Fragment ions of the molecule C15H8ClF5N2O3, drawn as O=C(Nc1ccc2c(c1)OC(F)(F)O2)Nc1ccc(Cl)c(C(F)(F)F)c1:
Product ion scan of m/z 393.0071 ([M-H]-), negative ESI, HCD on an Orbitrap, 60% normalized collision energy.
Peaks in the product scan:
>30%	193.999
5-30%	78.034, 104.014, 106.029
<5%	76.019, 132.009, 172.021
